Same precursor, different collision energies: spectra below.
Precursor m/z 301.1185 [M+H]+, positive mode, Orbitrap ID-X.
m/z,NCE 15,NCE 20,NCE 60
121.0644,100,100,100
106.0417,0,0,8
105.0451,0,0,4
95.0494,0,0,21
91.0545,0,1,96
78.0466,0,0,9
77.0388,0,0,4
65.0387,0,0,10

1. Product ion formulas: 121.0644 C8H9O+; 95.0494 C6H7O+; 91.0545 C7H7+; 65.0387 C5H5+
2. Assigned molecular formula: C16H16N2O4
3. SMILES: COc1cccc(CN(C)C(=O)c2ccc(C(=O)O)cn2)c1
